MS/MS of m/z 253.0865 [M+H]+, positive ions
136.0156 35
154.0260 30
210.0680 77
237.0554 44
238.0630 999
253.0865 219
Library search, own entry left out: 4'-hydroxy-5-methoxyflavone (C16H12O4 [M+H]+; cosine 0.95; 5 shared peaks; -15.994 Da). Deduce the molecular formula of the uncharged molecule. C16H12O3. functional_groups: methoxy, benzene ring. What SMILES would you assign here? c1ccc(OC)c2c(=O)cc(-c3ccccc3)oc12. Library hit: 5-Methoxyflavone. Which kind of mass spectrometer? Orbitrap ID-X. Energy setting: NCE 45.
